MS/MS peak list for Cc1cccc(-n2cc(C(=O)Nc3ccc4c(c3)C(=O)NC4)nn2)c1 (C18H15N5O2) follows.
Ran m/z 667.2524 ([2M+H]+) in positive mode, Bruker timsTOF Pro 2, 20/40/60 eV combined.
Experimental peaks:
130.066:5 131.073:6 132.081:8 146.060:5 158.060:18 175.051:3[C9H7N2O2+] 186.067:3[C10H8N3O+] 189.066:12 235.123:7 263.118:29 277.097:2 278.129:17 306.124:17 334.131:100[C18H16N5O2+]
Ion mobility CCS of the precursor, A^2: 270.5
